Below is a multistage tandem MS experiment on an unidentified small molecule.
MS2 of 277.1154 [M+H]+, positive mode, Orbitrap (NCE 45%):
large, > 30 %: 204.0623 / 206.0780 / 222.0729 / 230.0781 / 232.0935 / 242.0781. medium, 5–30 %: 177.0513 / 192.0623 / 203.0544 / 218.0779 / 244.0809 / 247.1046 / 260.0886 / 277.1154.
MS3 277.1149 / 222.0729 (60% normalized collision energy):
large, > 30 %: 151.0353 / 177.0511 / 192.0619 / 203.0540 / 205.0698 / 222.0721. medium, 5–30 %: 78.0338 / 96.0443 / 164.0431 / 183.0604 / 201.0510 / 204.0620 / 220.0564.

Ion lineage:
C15H15F2N2O+, minus C3H5N gives C12H10F2NO+
{"formula": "C15H14F2N2O", "smiles": "c1(-c2cncc(C3OCCC3N)c2)cc(F)cc(F)c1", "name": "rac-(2R,3S)-2-[5-(3,5-difluorophenyl)pyridin-3-yl]oxolan-3-amine"}
